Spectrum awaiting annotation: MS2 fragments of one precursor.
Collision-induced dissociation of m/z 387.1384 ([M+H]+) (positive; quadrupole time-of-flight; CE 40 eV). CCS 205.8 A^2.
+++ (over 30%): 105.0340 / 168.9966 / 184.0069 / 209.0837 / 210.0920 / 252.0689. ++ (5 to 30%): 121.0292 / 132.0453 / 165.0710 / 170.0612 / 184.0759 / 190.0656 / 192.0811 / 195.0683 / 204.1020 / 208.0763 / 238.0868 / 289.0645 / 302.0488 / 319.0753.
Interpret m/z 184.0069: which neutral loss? C13H17NO. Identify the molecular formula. C20H22N2O4S. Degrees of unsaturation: 11. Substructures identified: amide, sulfonamide, benzene ring. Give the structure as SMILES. O=C(Nc1ccc2c(c1)COC2)c1cccc(S(=O)(=O)NC2CCCC2)c1.
